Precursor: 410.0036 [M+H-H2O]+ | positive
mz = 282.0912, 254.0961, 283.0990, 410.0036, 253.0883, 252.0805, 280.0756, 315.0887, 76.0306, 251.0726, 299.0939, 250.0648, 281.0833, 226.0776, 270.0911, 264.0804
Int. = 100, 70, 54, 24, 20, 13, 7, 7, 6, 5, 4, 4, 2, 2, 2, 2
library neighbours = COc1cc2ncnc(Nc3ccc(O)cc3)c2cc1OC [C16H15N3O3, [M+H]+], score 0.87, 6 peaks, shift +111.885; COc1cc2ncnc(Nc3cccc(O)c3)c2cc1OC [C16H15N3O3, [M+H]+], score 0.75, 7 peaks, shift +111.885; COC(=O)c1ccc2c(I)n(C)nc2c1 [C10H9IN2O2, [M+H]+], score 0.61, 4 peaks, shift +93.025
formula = C20H14INO2
fragments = 283.0990 C20H13NO+, 282.0912 C20H12NO+, 254.0961 C19H12N+, 253.0883 C19H11N+, 252.0805 C19H10N+
rdbe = 14
smiles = O=C1c2ccccc2C(O)(c2ccccc2)N1c1ccc(I)cc1
instrument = Orbitrap ID-X, MSn scans merged into one pseudo-MS2
collision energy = NCE 20/40/45/60 merged
